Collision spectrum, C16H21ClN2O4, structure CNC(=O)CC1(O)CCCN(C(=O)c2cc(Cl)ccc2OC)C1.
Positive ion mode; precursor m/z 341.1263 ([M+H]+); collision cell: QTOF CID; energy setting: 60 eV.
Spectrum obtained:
```text
125.9872 | 100% <C6H3ClO+>
169.0055 | 79% <C8H6ClO2+>
111.0002 | 79% <C6H4Cl+>
153.9821 | 28% <C7H3ClO2+>
77.0395 | 13% <C6H5+>
75.0237 | 8% <C6H3+>
96.0816 | 7% <C6H10N+>
113.0157 | 7% <C6H6Cl+>
139.0064 | 7%
97.9924 | 6% <C5H3Cl+>
141.0096 | 2% <C7H6ClO+>
74.0162 | 2% <C6H2+>
138.9946 | 2% <C7H4ClO+>
```
Ion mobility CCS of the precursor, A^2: 177.8
